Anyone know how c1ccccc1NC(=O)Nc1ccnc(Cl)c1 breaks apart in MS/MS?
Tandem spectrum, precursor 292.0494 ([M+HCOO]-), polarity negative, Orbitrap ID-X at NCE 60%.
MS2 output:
(127.006, 100) C5H4ClN2-;
(92.050, 7) C6H6N-;
(91.030, 47) C5H3N2-;
(61.988, 3);
(44.998, 2)
